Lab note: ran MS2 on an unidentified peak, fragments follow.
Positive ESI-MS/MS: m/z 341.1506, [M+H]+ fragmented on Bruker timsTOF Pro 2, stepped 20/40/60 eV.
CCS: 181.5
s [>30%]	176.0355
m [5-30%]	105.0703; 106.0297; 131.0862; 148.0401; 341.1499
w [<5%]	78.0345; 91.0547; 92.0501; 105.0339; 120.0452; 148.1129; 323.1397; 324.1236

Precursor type [M+H]+; M(neutral) = 341.1506 - 1.0073 = 340.1433 Da.
62 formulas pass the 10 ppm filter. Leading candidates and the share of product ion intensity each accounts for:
C16H21FN2O5 -0.4 ppm, 100%
C12H20N8O2S +1.0 ppm, 100%
C19H20N2O4 +3.0 ppm, 100%
Coverage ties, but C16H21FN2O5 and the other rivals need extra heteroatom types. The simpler C19H20N2O4 is right (+3.0 ppm; RDBE 11).
Which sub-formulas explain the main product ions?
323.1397 C19H19N2O3+, loss of water (H2O)
176.0355 C9H6NO3+, loss of C10H15NO
148.0401 C8H6NO2+, loss of C11H15NO2
131.0862 C10H11+, loss of C9H10N2O4
106.0297 C6H4NO+, loss of C13H17NO3
105.0703 C8H9+, loss of C11H12N2O4
92.0501 C6H6N+, loss of C13H15NO4
Q: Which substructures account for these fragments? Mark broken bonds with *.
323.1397 *CC(Cc1ccccc1C)NC(=O)c1ccc2c(c1)OCC(=O)N2
176.0355 *C(=O)c1ccc2c(c1)OCC(=O)N2
148.0401 *c1ccc2c(c1)OCC(=O)N2
131.0862 *CC(*)Cc1ccccc1C
ID: N1C(=O)COc2cc(C(=O)NC(CO)Cc3ccccc3C)ccc21  FORMULA: C19H20N2O4
